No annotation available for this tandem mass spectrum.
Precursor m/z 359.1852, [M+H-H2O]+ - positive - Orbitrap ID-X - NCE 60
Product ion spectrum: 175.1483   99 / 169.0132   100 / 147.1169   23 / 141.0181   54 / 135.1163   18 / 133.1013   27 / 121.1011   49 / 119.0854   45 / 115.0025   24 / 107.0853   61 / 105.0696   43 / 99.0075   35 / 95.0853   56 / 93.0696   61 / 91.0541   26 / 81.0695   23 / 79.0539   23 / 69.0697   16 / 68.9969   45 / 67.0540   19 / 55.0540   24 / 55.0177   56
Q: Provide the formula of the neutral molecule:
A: C21H28O6
Q: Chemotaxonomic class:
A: Organoheterocyclic compounds / Naphthopyrans
Q: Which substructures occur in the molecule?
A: carboxylic acid, alcohol
Q: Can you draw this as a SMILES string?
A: CC12CCC3C(C)(C)C(O)CCC3(C)C1Cc1c(oc(C(=O)O)cc1=O)O2
